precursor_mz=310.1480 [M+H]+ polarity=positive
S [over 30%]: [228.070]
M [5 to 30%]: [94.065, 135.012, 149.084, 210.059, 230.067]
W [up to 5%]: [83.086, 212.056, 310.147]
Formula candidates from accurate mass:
C16H21ClFN3 (-0.3 ppm), C11H18F3N5O2 (-1.7 ppm), C16H23NO3S (+2.8 ppm), C15H26Cl2FN (-6.2 ppm), C8H20ClN9O2 (-6.9 ppm); 25 CHNOPSFCl formulas within 10 ppm
What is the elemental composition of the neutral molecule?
C16H23NO3S
Product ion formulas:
228.070 C10H14NO3S+; 210.059 C10H12NO2S+; 149.084 C9H11NO+; 135.012 C4H7O3S+; 94.065 C6H8N+
Contained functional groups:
amide, sulfone, benzene ring
SMILES:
CC(C(=O)N(c1ccccc1)C1CCCCC1)S(C)(=O)=O
Instrument:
Bruker timsTOF Pro 2
Energy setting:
20 eV
CCS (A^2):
169.1
